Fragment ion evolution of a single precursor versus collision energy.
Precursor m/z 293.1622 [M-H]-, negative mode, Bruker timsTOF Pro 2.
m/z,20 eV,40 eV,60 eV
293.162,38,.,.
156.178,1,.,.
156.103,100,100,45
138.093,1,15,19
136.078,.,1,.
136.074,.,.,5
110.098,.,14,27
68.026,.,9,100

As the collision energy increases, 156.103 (C8H14NO2-) gives way to 68.026 (C2H2N3-) as the dominant ion.
Fragments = 156.103 C8H14NO2-; 138.093 C8H12NO-; 110.098 C7H12N-; 68.026 C2H2N3-
Formula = C14H22N4O3
Smiles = O=C(O)CCC1CCCCN1C(=O)CCCn1cncn1
